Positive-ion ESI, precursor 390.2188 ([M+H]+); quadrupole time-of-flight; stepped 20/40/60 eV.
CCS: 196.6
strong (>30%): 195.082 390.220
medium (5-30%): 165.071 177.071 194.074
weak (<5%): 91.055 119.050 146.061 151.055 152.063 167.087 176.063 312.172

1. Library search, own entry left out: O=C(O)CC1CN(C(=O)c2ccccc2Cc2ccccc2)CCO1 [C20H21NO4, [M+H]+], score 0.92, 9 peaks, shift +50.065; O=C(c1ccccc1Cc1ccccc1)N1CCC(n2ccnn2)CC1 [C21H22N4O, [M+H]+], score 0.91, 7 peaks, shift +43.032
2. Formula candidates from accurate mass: C24H27N3O2 (+3.1 ppm), C16H31N5O4S (+4.7 ppm), C17H24FN9O (+7.0 ppm), C17H34ClF2NO4 (-7.5 ppm); 64 CHNOPSFCl formulas within 10 ppm
3. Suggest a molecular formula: C24H27N3O2
4. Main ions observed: 195.082 C14H11O+; 177.071 C14H9+; 176.063 C14H8+; 167.087 C13H11+; 165.071 C13H9+
5. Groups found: amide, alcohol, benzene ring, piperidine, pyrazole
6. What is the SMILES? O=C(c1ccccc1Cc1ccccc1)N1CCC(c2ccnn2CCO)CC1
